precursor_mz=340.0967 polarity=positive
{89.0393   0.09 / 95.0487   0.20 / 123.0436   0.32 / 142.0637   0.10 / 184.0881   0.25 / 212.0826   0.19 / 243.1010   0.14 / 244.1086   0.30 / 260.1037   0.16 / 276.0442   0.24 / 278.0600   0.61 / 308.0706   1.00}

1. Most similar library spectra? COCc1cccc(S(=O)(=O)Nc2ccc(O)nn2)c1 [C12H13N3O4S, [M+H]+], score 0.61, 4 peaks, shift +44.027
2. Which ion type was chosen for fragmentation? [M+H]+
3. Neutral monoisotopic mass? 339.0889
4. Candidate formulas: C14H17N3O5S (+1.6 ppm), C10H16F2N5O4P (-4.1 ppm), C11H13N7O6 (-9.8 ppm); 86 CHNOPSFCl formulas within 10 ppm
5. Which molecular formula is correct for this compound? C14H17N3O5S
6. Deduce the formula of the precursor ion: C14H18N3O5S+
7. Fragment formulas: 308.0706 C13H14N3O4S+, 278.0600 C12H12N3O3S+, 276.0442 C12H10N3O3S+, 89.0393 C7H5+
8. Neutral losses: CH4O (methanol) to 308.0706
9. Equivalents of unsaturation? 8
10. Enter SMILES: COCc1cccc(S(=O)(=O)Nc2cc(C(=O)OC)nn2C)c1
11. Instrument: Bruker timsTOF Pro 2
12. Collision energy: 20/40/60 eV combined
13. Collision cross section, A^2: 174.1
